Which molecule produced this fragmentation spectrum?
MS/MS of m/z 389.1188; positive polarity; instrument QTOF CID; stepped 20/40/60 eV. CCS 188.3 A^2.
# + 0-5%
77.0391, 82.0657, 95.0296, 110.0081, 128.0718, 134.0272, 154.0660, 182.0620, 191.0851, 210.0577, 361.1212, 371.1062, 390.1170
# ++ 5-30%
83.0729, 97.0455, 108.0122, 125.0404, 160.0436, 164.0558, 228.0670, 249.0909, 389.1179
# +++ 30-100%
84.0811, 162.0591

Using [M+H]+, the arithmetic 389.1188 - 1.0073 gives 388.1115 Da for M.
Formula: C16H21FN2O6S, +2.8 ppm, RDBE 7 (one of 158 candidates at 10 ppm).
Major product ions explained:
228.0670 C10H11FNO4+, loss of C6H11NO2S
162.0591 C6H12NO2S+, loss of C10H10FNO4
125.0404 C7H6FO+, loss of C9H16N2O5S
108.0122 C2H6NO2S+, loss of C14H16FNO4
84.0811 C5H10N+, loss of C11H12FNO6S; tetrahydropyridinium (piperidine type)
Matched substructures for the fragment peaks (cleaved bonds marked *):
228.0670 *N(CC(=O)O)C(=O)COc1ccccc1F
162.0591 *C1CCN(S(C)(=O)=O)CC1
125.0404 *COc1ccccc1F
84.0811 *C1CCN(*)CC1
These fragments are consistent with 2-[2-(2-fluorophenoxy)-N-(1-methanesulfonylpiperidin-4-yl)acetamido]acetic acid, C16H21FN2O6S (CS(=O)(=O)N1CCC(N(CC(=O)O)C(=O)COc2ccccc2F)CC1).
Other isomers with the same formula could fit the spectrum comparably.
